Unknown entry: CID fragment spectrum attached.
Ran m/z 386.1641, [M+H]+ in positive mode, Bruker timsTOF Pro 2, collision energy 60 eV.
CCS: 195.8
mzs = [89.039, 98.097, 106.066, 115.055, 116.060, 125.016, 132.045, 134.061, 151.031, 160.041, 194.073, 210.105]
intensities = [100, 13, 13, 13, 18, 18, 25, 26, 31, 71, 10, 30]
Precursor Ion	C21H25ClN3O2+
Fragments	210.105 C12H17ClN+, 160.041 C9H6NO2+, 151.031 C9H8Cl+, 134.061 C8H8NO+, 132.045 C8H6NO+, 125.016 C7H6Cl+, 106.066 C7H8N+, 89.039 C7H5+
Diagnostic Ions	125.016 = chlorobenzyl
Formula	C21H24ClN3O2
Smiles	CC1(c2ccc(Cl)cc2)CCN(C(=O)NCc2cccc(C(N)=O)c2)CC1
